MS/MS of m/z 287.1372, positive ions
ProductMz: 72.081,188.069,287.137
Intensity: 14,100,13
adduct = [M+H]+
candidate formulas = C9H15FN8O2 (-1.0 ppm), C14H17F3N2O (+2.2 ppm), C13H22ClF3O (-4.2 ppm), C9H20F2N4O2S (+8.5 ppm); 29 CHNOPSFCl formulas within 10 ppm
formula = C14H17F3N2O
smiles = CN(C(=O)CNc1cccc(CC(F)(F)F)c1)C1CC1
instrument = Bruker timsTOF Pro 2
collision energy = 20 eV
ccs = 164.0
